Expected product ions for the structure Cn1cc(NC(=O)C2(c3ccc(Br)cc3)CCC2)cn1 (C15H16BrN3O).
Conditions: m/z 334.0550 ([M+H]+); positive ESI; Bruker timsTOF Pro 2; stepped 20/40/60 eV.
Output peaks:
334.0556	999
306.0239	361
278.0292	186
227.1057	62
208.9960	59
194.9808	67
180.9650	864
130.0769	169
129.0704	96
116.0623	122
115.0546	59
102.0468	533
96.0563	52
